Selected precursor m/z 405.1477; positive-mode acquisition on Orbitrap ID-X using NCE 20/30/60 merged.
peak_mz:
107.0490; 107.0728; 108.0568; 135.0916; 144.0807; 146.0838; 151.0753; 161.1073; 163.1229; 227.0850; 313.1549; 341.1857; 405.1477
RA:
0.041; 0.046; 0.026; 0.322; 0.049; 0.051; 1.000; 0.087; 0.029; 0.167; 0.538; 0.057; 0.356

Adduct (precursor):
[M+H]+
What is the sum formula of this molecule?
C20H24N2O5S
What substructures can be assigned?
amide, methoxy, aniline nitrogen, sulfonamide, benzene ring
Output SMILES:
COc1ccc(CC(=O)Nc2cc(N3CCCS3(=O)=O)ccc2C)cc1OC
